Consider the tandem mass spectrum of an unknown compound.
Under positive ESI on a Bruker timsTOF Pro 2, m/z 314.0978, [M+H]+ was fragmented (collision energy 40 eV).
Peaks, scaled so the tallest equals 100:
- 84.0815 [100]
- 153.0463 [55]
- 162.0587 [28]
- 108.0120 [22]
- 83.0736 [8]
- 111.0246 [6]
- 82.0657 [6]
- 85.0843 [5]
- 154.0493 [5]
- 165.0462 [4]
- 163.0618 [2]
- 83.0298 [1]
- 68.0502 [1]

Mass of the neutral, [M+H]+ basis: 314.0978 - 1.0073 = 313.0905 Da
53 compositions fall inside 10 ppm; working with C13H16FN3O3S (+2.8 ppm; RDBE 7).
Top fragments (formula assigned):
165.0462 C8H6FN2O+, loss of C5H11NO2S
162.0587 C6H12NO2S+, loss of C7H5FN2O
153.0463 C7H6FN2O+, loss of C6H11NO2S
108.0120 C2H6NO2S+, loss of C11H11FN2O
84.0815 C5H10N+, loss of C8H7FN2O3S; tetrahydropyridinium (piperidine type)
83.0736 C5H9N+, loss of C8H8FN2O3S
82.0657 C5H8N+, loss of C8H9FN2O3S
Candidate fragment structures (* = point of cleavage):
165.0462 *C(*)Nc1nc2cc(F)ccc2o1
162.0587 *C1CCN(S(C)(=O)=O)CC1
153.0463 *Nc1nc2cc(F)ccc2o1
84.0815 *C1CCN(*)CC1
Hence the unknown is CS(=O)(=O)N1CCC(Nc2nc3cc(F)ccc3o2)CC1, corresponding to C13H16FN3O3S.
